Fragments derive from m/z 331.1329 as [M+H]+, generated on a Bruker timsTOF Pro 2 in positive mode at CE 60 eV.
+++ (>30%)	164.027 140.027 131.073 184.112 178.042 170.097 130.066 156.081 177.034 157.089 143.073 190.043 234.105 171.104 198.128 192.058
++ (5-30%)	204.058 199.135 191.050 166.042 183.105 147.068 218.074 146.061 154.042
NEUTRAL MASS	330.1247
PRECURSOR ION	C17H20ClN4O+
FRAGMENTS	164.027 C9H7ClN+, 140.027 C7H7ClN+, 131.073 C9H9N+
FORMULA	C17H19ClN4O
RDBE	10
GROUPS	amide; benzene ring; aryl chloride
SMILES	CC(C(=O)N1CC2(CCCC2)c2cccc(Cl)c21)n1cncn1
NAME	1-{7'-chloro-1',2'-dihydrospiro[cyclopentane-1,3'-indol]-1'-yl}-2-(1H-1,2,4-triazol-1-yl)propan-1-one
